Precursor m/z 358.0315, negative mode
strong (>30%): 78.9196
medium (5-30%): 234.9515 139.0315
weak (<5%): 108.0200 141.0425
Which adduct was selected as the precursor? [M-H]-. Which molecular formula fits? C15H14BrN5O. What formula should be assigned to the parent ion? C15H13BrN5O-. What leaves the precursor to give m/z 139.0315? C6H10BrN3O. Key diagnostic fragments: 78.9196 = bromide. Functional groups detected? amide; benzene ring; pyrazole; aryl bromide. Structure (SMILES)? Cc1cc(C(=O)Nc2cnn(-c3ccccc3Br)c2)n(C)n1. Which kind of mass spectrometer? Bruker timsTOF Pro 2. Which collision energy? 60 eV. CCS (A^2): 181.3.
